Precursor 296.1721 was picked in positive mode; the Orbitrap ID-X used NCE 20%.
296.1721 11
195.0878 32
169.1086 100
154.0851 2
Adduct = [M+H]+
Candidate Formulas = C13H21N5O3 (+1.3 ppm), C10H22FN5O4 (-2.6 ppm), C8H22ClN9O (+4.2 ppm), C11H26N3O4P (-4.3 ppm); 7 CHNOPSFCl formulas within 5 ppm
Formula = C13H21N5O3
Precursor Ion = C13H22N5O3+
Fragments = 195.0878 C8H11N4O2+, 169.1086 C7H13N4O+
Smiles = COc1ncnc(N(C)C)c1NC(=O)NC1(C)CCOC1
